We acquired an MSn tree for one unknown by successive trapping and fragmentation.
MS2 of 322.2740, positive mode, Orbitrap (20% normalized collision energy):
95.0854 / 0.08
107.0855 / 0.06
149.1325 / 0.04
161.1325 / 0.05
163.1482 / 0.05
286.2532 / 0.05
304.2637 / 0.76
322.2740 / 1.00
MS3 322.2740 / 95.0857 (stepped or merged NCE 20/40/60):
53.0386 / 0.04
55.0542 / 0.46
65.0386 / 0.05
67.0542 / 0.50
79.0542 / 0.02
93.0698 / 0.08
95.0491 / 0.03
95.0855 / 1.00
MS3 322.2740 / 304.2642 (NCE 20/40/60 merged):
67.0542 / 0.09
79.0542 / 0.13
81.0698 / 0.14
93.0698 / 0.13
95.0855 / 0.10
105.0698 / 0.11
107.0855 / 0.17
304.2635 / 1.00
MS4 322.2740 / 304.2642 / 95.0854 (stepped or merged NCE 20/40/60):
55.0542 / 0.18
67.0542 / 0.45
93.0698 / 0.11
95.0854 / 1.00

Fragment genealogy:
C20H36NO2+, minus C13H25NO2 gives C7H11+
C20H36NO2+, minus H2O gives C20H34NO+, minus C13H23NO gives C7H11+
ADDUCT: [M+H]+
FORMULA: C20H35NO2
NAME: rosiptor
SMILES: C=C1CCC2C(CN)C(C3(C)CCC(O)CC3CO)CCC12C
